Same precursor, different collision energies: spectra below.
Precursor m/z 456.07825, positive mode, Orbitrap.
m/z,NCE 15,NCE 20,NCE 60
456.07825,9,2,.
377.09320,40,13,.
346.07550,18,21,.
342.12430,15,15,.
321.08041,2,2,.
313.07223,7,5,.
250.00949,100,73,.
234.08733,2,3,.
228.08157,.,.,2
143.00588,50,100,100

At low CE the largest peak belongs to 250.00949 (C9H10ClFNO2S+); by high CE, 143.00588 (C7H5ClF+) is largest.
{"adduct": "[M+H]+", "fragments": "377.09320 C18H17ClFN3O3+, 346.07550 C17H14ClFN3O2+, 342.12430 C18H17FN3O3+, 250.00949 C9H10ClFNO2S+, 143.00588 C7H5ClF+", "formula": "C19H19ClFN3O5S", "smiles": "COc1ccc(OC)c(-c2noc(CN(Cc3c(F)cccc3Cl)S(C)(=O)=O)n2)c1"}
